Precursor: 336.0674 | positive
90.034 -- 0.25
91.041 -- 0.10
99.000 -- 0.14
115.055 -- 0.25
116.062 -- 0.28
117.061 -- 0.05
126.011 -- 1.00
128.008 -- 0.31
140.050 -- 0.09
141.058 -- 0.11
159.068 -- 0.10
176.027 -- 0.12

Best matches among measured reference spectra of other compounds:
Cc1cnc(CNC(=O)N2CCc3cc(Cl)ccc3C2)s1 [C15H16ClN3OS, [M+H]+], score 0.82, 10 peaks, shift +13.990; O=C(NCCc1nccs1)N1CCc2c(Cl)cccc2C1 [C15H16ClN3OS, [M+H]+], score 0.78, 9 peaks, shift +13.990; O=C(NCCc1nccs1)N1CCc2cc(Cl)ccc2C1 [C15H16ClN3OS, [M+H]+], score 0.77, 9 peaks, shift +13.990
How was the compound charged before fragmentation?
[M+H]+
State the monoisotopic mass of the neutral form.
335.0592
Formula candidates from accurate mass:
C10H19ClFNO6S (-1.3 ppm), C16H15Cl2N3O (+2.7 ppm), C17H12F3NOS (+2.8 ppm), C9H17ClF2N3O4P (-3.6 ppm), C10H22ClNO5S2 (-8.0 ppm); 91 CHNOPSFCl formulas within 10 ppm
Formula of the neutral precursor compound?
C16H15Cl2N3O
Which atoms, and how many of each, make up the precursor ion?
C16H16Cl2N3O+
Structure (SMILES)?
Clc1ccc(CNC(=O)N2CCc3c(Cl)cccc3C2)nc1
Instrument:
Bruker timsTOF Pro 2
CE:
60 eV
Collision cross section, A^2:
179.3
